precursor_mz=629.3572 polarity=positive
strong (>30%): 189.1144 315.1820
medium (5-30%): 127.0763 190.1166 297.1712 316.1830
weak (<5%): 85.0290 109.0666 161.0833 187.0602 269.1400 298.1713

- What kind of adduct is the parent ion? [2M+H]+
- Molecular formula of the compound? C17H22N4O2
- Substructures: amide, benzene ring
- Write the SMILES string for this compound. CCn1cnnc1-c1cccc(NC(=O)CCC2CCCO2)c1
- MS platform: Bruker timsTOF Pro 2
- CE: 60 eV
- CCS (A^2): 248.7
